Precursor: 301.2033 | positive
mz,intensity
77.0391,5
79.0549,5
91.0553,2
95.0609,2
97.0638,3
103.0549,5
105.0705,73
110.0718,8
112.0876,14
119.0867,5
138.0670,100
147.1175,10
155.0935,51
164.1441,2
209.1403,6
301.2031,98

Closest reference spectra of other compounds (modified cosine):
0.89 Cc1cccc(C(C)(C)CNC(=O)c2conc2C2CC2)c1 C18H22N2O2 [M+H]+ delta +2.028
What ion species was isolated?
[M+H]+
So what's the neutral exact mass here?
300.1950
Formulas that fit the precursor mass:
C16H29ClN2O (-2.7 ppm), C17H24N4O (+3.4 ppm), C11H26F2N4O3 (-4.2 ppm), C16H28O5 (+7.8 ppm); 11 CHNOPSFCl formulas within 10 ppm
Composition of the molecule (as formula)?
C17H24N4O
What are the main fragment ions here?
155.0935 C6H11N4O+, 147.1175 C11H15+, 138.0670 C6H8N3O+, 112.0876 C5H10N3+, 110.0718 C5H8N3+
Substructure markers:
77.0391 = phenyl
Please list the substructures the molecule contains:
urea, benzene ring, pyrazole
Which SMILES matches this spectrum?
Cn1nc(NC(=O)NCC(C)(C)c2ccccc2C)cc1C
Instrument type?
Bruker timsTOF Pro 2
CE:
20/40/60 eV combined
CCS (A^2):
174.1
